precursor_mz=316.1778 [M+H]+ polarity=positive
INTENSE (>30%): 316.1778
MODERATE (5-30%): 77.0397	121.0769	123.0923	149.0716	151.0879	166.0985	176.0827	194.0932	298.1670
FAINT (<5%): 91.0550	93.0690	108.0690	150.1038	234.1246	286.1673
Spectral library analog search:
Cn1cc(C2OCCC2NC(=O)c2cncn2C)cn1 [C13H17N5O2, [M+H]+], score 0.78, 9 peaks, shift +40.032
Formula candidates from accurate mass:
C15H26ClN3O2 (-2.6 ppm), C16H21N5O2 (+3.2 ppm), C13H25ClF3N3 (+5.1 ppm), C11H19F2N9 (-8.3 ppm); 23 CHNOPSFCl formulas within 10 ppm
What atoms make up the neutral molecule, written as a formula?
C16H21N5O2
Identify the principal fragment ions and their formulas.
298.1670 C16H20N5O+, 151.0879 C8H11N2O+, 149.0716 C8H9N2O+, 123.0923 C7H11N2+, 121.0769 C7H9N2+
Annotated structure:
CCc1nnc(C)cc1C(=O)NC1CCOC1c1ccnn1C
MS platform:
Bruker timsTOF Pro 2
Energy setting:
20/40/60 eV combined
CCS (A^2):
172.9
